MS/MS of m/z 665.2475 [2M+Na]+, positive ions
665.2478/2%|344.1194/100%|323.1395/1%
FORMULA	C16H17F2N3O2
INSTRUMENT	Bruker timsTOF Pro 2
COLLISION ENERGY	20/40/60 eV combined
CCS	247.8
